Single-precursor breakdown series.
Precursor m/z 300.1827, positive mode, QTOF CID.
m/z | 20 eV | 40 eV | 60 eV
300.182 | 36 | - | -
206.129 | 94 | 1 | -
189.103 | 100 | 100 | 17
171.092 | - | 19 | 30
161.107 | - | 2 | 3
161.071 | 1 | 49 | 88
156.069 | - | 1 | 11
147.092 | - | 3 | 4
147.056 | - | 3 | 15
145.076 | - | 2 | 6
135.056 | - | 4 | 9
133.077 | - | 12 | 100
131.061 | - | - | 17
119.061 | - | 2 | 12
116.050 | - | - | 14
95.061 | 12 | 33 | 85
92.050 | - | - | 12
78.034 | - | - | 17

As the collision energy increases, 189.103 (C11H13N2O+) gives way to 133.077 (C8H9N2+) as the dominant ion.
Which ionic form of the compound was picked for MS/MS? [M+H]+. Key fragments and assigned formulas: 206.129 C11H16N3O+, 189.103 C11H13N2O+, 171.092 C11H11N2+, 161.071 C9H9N2O+, 156.069 C10H8N2+, 147.056 C8H7N2O+, 133.077 C8H9N2+, 131.061 C8H7N2+. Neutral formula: C16H21N5O. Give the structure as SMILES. C1CCCN(c2ncccc2C(=O)NC(C)c2cn[nH]c2)C1. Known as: 2-(piperidin-1-yl)-N-[1-(1H-pyrazol-4-yl)ethyl]pyridine-3-carboxamide.
